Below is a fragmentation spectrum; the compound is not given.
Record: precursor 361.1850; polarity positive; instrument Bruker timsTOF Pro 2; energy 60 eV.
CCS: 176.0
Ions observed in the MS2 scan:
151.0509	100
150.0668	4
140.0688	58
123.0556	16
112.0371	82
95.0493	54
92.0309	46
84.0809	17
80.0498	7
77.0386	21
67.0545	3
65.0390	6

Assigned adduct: [M+H]+. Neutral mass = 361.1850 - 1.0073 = 360.1777 Da.
formula_candidates=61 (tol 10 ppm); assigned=C16H23F3N4O2; error=+1.1 ppm; rdbe=6
Interpreting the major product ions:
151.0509 C7H7N2O2+, loss of C9H17F3N2
140.0688 C5H9F3N+, loss of C11H15N3O2
112.0371 C3H5F3N+, loss of C13H19N3O2
95.0493 C6H7O+, loss of C10H17F3N4O
92.0309 C3H4F2N+, loss of C13H20FN3O2
These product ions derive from CCN(CC1CCN(C(=O)c2c(C)c(C)n[nH]c2=O)C1)CC(F)(F)F, molecular formula C16H23F3N4O2.
